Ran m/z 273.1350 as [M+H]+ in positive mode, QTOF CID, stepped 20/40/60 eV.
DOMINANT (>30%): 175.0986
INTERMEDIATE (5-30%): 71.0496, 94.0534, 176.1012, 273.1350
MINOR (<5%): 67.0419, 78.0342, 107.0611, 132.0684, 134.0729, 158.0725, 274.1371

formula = C14H16N4O2
smiles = Cc1cc(NC(=O)C2CCCO2)n(-c2ccccn2)n1
